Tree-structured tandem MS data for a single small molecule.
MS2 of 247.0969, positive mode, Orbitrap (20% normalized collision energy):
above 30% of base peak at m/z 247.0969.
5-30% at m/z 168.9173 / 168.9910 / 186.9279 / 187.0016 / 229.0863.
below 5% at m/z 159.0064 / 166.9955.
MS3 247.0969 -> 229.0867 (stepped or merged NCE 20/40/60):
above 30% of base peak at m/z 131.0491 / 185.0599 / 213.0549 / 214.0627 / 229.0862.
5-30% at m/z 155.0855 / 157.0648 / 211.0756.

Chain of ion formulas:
C14H15O4+ -(H2O)-> C14H13O3+
1. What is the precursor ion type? [M+H]+
2. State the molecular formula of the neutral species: C14H14O4
3. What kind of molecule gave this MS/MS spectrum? Pyranocoumarins
4. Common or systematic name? Decursinol
5. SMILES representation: CC1(C)Oc2cc3oc(=O)ccc3cc2CC1O
